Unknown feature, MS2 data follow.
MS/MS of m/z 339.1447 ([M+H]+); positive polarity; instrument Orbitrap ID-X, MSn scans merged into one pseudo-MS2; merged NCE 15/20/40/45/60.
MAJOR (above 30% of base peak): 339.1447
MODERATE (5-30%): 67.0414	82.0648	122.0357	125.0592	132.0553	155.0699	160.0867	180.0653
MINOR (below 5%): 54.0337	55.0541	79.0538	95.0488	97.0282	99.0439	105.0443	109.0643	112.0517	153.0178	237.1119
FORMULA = C18H18N4O3
SMILES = COc1cc(NC(=O)c2ccc3nc(C4CC4)cn3n2)cc(OC)c1
